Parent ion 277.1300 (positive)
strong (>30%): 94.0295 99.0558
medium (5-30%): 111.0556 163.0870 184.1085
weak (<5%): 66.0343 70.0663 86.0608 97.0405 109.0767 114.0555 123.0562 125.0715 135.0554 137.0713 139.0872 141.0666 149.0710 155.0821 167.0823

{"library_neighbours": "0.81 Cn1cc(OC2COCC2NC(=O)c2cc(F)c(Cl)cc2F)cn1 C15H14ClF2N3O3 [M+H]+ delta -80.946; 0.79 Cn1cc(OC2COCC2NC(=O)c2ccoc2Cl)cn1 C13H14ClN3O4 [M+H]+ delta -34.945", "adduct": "[M+H]+", "candidate_formulas": "C13H16N4O3 (+1.7 ppm), C10H17FN4O4 (-2.4 ppm), C11H18F2N4S (+2.5 ppm), C7H18F2N4O5 (-6.5 ppm), C12H20O7 (+6.6 ppm); 16 CHNOPSFCl formulas within 10 ppm", "formula": "C13H16N4O3", "fragments": "184.1085 C8H14N3O2+; 163.0870 C9H11N2O+; 111.0556 C5H7N2O+; 99.0558 C4H7N2O+; 94.0295 C5H4NO+", "groups": "amide; pyrazole", "smiles": "Cn1cc(OC2COCC2NC(=O)c2ccc[nH]2)cn1", "instrument": "Bruker timsTOF Pro 2", "collision_energy": "40 eV", "ccs": "162.1"}
